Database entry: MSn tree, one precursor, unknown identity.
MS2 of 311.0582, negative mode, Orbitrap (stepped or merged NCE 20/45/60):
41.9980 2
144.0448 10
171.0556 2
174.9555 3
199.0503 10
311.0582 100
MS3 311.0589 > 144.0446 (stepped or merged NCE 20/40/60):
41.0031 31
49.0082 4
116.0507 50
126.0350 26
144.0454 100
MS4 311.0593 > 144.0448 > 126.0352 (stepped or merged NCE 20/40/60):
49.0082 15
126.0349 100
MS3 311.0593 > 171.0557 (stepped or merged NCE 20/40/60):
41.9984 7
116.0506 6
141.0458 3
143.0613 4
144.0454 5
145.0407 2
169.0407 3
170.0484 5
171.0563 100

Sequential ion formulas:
C17H12ClN2O2- -(C8H6ClNO)-> C9H6NO- -(H2O)-> C9H4N-
C17H12ClN2O2- -(C7H5ClO)-> C10H7N2O-
Which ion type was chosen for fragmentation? [M-H]-
Give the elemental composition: C17H13ClN2O2
Suggested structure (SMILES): O=C(NCc1cncc(-c2ccco2)c1)c1cccc(Cl)c1
